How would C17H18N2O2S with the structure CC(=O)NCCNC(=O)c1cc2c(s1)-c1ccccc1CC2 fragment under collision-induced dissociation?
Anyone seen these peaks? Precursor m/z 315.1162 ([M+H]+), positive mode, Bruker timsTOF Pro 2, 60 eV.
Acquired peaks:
115.0546 163
141.0704 999
151.0544 26
152.0626 408
184.0345 203 C12H8S+
185.0417 149 C12H9S+
213.0371 135 C13H9OS+
CCS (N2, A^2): 176.4
